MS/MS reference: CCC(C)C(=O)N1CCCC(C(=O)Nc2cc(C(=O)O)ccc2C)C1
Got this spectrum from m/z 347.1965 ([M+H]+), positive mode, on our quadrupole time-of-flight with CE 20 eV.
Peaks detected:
mass = 196.1339,329.1865,263.1399,347.1976,112.0762,245.1295,168.1392,84.0810,134.0606
intensity = 999,895,727,655,225,225,207,123,96
